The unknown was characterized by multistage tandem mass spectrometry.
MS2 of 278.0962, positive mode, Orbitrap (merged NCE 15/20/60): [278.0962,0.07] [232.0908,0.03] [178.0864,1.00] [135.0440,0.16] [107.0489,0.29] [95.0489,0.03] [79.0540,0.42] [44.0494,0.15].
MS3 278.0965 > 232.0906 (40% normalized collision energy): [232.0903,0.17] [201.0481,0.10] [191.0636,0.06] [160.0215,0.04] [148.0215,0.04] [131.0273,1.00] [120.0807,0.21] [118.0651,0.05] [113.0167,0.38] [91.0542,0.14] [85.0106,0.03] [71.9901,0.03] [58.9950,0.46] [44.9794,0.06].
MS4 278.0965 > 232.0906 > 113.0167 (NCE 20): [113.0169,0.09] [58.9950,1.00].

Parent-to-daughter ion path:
C13H16N3O2S+ -(CH2O2)-> C12H14N3S+ -(C8H9N)-> C4H5N2S+
Question: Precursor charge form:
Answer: [M+H]+
Question: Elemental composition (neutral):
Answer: C13H15N3O2S
Question: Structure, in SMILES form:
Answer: Cc1nnc(CN(C)C(C(=O)O)c2ccccc2)s1
Question: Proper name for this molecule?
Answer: 2-{methyl[(5-methyl-1,3,4-thiadiazol-2-yl)methyl]amino}-2-phenylacetic acid
